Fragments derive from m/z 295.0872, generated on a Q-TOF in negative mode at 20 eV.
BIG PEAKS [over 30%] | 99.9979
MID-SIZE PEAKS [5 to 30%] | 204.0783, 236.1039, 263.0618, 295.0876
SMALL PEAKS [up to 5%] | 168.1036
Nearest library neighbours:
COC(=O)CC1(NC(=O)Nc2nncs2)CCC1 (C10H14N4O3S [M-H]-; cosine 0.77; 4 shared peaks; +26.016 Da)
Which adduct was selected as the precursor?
[M-H]-
State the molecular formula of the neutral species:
C12H16N4O3S
Can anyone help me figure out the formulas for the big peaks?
263.0618 C11H11N4O2S-, 168.1036 C9H14NO2-, 99.9979 C2H2N3S-
Structure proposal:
O=C(Nc1nncs1)NC(COC)c1ccc(CC)o1
Title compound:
3-[1-(5-ethylfuran-2-yl)-2-methoxyethyl]-1-(1,3,4-thiadiazol-2-yl)urea
